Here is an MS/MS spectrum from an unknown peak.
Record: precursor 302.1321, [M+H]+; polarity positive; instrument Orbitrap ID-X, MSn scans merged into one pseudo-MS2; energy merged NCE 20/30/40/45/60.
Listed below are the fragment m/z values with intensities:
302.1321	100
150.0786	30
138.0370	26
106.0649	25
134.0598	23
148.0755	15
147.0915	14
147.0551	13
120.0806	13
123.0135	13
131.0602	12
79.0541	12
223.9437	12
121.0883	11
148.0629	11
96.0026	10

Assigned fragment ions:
150.0786 C8H10N2O+, 148.0755 C9H10NO+, 138.0370 C7H8NS+, 134.0598 C8H8NO+, 106.0649 C7H8N+
Give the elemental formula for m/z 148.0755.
C9H10NO+
What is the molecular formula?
C16H19N3OS
How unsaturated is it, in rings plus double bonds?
9
What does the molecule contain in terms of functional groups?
amide; aniline nitrogen; benzene ring; thiophene
Write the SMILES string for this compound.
CCc1ccc(C=NNC(=O)c2cccc(N(C)C)c2)s1
Compound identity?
3-(dimethylamino)-N'-[(5-ethyl-2-thienyl)methylene]benzohydrazide
